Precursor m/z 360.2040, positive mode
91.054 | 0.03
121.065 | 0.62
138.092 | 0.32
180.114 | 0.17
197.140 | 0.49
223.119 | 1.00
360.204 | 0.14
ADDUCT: [M+H]+
FORMULA: C18H25N5O3
PRECURSOR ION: C18H26N5O3+
DIAGNOSTIC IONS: 91.054 = benzyl/tropylium
RDBE: 9
SMILES: COc1ccccc1CNC(=O)NCCCn1nc2n(c1=O)CCCC2
INSTRUMENT: Bruker timsTOF Pro 2
COLLISION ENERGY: 20 eV
CCS: 186.5
